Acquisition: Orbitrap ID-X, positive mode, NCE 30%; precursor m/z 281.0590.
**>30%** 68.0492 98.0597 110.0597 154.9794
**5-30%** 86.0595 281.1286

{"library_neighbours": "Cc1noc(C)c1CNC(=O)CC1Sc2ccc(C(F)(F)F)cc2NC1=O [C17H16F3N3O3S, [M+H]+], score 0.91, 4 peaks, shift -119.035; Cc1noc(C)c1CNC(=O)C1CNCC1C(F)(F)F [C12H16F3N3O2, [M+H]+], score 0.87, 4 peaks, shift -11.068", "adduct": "[M+H]+", "neutral_mass": "280.0518", "formula": "C12H12N2O4S", "smiles": "Cc1noc(C)c1CNC(=O)c1ccc(C(=O)O)s1", "name": "5-{[(3,5-dimethyl-1,2-oxazol-4-yl)methyl]carbamoyl}thiophene-2-carboxylic acid"}
